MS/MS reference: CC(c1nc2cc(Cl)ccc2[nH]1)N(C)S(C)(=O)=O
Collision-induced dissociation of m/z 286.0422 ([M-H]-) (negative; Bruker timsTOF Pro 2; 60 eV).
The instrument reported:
```text
63.9620 / 40;
78.9850 / 201;
92.9882 / 585;
108.0116 / 303;
114.0217 / 40;
141.0455 / 999;
176.0019 / 60;
177.0223 / 440
```
CCS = 171.1
